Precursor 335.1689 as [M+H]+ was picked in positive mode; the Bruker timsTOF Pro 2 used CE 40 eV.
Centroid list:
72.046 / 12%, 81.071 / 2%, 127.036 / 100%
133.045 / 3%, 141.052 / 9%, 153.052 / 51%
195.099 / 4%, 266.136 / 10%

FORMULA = C17H20F2N4O
SMILES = O=C(CCn1ccnn1)NCC1(c2c(F)cccc2F)CCCC1
